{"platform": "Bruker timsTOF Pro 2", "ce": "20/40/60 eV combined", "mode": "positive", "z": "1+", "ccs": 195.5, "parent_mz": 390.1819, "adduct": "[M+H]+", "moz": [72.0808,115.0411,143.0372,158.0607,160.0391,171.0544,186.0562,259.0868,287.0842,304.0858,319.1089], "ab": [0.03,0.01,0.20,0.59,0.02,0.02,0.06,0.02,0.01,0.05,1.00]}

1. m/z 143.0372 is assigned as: C9H5NO+
2. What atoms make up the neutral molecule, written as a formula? C23H23N3O3
3. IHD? 14
4. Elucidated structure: COc1nc(C(=O)Nc2cccc(C)c2C(=O)N2CCCC2)cc2ccccc12
